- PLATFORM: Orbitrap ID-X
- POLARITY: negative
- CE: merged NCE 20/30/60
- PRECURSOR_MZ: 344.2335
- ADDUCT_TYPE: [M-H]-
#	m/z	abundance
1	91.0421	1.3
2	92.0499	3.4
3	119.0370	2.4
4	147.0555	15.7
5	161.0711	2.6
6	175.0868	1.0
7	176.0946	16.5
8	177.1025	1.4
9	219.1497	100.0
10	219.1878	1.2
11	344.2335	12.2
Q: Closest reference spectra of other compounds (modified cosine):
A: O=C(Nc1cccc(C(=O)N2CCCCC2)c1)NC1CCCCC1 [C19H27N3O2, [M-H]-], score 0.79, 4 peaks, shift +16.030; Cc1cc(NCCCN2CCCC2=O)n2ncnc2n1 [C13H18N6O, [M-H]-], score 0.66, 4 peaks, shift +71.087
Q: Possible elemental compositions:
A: C15H32ClN7 (0.0 ppm), C13H28FN9O (+2.0 ppm), C20H31N3O2 (-2.5 ppm), C13H31N9S (-4.5 ppm), C18H30F3N3 (+4.6 ppm); 7 CHNOPSFCl formulas within 5 ppm
Q: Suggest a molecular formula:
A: C20H31N3O2
Q: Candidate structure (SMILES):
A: CCCN(CCC)C(=O)c1ccc(NC(=O)NC2CCCCC2)cc1
